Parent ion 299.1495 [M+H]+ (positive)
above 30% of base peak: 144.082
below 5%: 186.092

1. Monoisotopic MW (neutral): 298.1430
2. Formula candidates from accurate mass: C8H22N6O4S (-0.3 ppm), C16H18N4O2 (-2.5 ppm), C9H18N10S (-4.8 ppm), C9H23N4O5P (+5.4 ppm); 27 CHNOPSFCl formulas within 10 ppm
3. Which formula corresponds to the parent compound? C16H18N4O2
4. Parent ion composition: C16H19N4O2+
5. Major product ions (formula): 144.082 C10H10N+
6. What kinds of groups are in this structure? amide; benzene ring; indole
7. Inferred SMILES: Cc1cccc2c(CCC(=O)NC(C)c3ncon3)c[nH]c12
8. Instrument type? Bruker timsTOF Pro 2
9. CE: 40 eV
10. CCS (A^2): 164.2
